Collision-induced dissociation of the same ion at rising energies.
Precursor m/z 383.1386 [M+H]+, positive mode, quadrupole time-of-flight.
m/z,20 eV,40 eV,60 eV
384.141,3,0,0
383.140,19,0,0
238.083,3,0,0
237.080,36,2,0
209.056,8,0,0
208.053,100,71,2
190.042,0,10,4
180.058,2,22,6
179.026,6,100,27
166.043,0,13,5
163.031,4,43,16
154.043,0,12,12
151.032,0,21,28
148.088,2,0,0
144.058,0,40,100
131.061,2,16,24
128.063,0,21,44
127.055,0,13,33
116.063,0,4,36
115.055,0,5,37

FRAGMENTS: 237.080 C12H14ClN2O+, 208.053 C11H11ClNO+, 190.042 C11H9ClN+, 180.058 C10H11ClN+, 179.026 C10H8ClO+, 166.043 C9H9ClN+, 163.031 C10H8Cl+, 154.043 C8H9ClN+
FORMULA: C19H19ClN6O
SMILES: O=C(NCc1nnnn1-c1ccccc1)C1CNCC1c1ccc(Cl)cc1
